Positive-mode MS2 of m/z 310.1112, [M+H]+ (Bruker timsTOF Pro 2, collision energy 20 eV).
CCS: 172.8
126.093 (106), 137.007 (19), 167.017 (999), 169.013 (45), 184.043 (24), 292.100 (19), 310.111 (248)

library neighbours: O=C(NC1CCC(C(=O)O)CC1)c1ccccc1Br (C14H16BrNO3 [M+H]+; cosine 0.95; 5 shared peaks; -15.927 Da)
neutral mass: 309.1035
formula: C15H19NO4S
fragments: 167.017 C8H7O2S+, 126.093 C7H12NO+
smiles: O=C(NC1CCC(C(=O)O)CC1)c1cc2c(s1)CCOC2
